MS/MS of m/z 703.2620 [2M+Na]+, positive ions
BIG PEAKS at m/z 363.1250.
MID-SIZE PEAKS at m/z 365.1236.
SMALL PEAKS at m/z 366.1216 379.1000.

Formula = C18H20N4OS
Fragments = 363.1250 C18H20N4NaOS+
Instrument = Bruker timsTOF Pro 2
Collision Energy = stepped 20/40/60 eV
Ccs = 261.9
